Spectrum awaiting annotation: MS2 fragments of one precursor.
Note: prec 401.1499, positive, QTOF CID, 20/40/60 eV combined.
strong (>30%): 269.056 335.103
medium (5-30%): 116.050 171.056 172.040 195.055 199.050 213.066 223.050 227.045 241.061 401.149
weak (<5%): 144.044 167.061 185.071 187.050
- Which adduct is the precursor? [M+H]+
- So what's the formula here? C24H20N2O4
- Structure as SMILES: O=C1C2C3C=CC(C3)C2C(=O)N1c1cccc(N2C(=O)C3C4C=CC(C4)C3C2=O)c1
